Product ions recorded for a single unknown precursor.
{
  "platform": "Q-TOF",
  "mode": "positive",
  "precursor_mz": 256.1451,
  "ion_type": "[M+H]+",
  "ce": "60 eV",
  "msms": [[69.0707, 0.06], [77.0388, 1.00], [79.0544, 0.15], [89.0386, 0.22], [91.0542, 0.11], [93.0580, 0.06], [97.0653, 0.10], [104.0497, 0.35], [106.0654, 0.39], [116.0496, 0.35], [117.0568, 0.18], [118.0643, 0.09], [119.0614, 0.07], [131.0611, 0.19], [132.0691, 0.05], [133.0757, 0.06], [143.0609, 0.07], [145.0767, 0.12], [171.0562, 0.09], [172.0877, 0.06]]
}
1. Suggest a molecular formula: C15H17N3O
2. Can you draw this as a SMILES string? c1(-n2cc(NC(=O)C3CC3(C)C)cn2)ccccc1
